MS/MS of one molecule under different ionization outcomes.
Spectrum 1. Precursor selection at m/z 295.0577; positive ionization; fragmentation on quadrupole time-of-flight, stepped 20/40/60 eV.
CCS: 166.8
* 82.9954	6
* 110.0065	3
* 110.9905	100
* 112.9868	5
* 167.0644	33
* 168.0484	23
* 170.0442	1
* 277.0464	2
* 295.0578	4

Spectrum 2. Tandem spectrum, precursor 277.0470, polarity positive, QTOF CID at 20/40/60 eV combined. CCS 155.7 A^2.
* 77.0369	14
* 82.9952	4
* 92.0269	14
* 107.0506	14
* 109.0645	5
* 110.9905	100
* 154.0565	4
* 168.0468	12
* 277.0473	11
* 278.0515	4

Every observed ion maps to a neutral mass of 294.0504 from 295.0577 as [M+H]+, 294.0503 from 277.0470 as [M+H-H2O]+.
{"formula": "C13H14N2O2S2", "fragments": "from the [M+H-H2O]+ precursor, 168.0468 C8H10NOS+; 154.0565 C7H10N2S+; 110.9905 C5H3OS+; 82.9952 C4H3S+", "smiles": "CC(CNC(=O)c1cccs1)NC(=O)c1cccs1"}
